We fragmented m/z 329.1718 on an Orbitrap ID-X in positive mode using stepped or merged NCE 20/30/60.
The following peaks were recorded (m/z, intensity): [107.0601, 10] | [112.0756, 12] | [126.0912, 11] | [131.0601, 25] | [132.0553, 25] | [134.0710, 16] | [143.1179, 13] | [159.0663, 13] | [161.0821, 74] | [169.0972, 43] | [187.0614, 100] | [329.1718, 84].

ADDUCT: [M+H]+
FORMULA: C16H20N6O2
NAME: 3-[2-(1-methyl-5-oxopyrrolidin-3-yl)ethyl]-1-[1-(pyridin-4-yl)-1H-pyrazol-4-yl]urea
SMILES: CN1CC(CCNC(=O)Nc2cnn(-c3ccncc3)c2)CC1=O
